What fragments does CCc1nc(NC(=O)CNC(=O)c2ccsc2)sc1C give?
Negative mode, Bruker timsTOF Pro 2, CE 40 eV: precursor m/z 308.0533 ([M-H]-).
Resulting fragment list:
208.0223 34
165.9969 999 C7H4NO2S-
141.0490 993 C6H9N2S-
138.0002 288 C6H4NOS-
126.0255 89 C5H6N2S-
122.0066 522 C6H4NS-
120.9995 23 C6H3NS-
114.0381 109 C5H8NS-
112.0103 684 C4H4N2S-
107.0604 58
94.9955 148 C5H3S-
82.9949 36 C4H3S-
Collision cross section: 175.8
